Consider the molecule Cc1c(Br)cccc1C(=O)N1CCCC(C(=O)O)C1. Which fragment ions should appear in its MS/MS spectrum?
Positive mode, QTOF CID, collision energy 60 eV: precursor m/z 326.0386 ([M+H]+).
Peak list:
#1 89.0390 (26) C7H5+
#2 90.0470 (52) C7H6+
#3 168.9650 (100) C7H6Br+
#4 196.9601 (16) C8H6BrO+
CCS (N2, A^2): 161.5
